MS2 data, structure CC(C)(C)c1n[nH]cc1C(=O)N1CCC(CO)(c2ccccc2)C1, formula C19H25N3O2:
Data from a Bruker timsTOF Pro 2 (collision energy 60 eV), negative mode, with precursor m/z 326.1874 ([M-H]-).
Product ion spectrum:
mz,intensity,formula
107.0620,25,C6H7N2-
108.0322,7,C5H4N2O-
108.0707,9,C6H8N2-
117.0700,6,C9H9-
121.0403,6,C6H5N2O-
123.0932,100,C7H11N2-
135.0585,15,C7H7N2O-
142.0653,11,C10H8N-
144.0829,32,C10H10N-
148.0877,5,C8H10N3-
150.0687,3,C7H8N3O-
178.0965,7,
294.1604,4,C18H20N3O-
CCS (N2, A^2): 183.3
